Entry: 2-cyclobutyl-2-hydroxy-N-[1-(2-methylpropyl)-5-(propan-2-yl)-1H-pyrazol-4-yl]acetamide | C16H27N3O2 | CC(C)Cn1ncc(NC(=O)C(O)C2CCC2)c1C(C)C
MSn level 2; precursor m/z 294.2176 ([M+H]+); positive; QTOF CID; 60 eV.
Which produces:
tall [30-100%] | 110.036
medium [5-30%] | 67.054 [C5H7+], 80.050 [C5H6N+], 82.040, 82.053, 84.056, 95.049 [C6H7O+], 95.061, 97.077, 109.077 [C6H9N2+], 122.072 [C6H8N3+], 152.082 [C7H10N3O+]
Ion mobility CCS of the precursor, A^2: 177.4
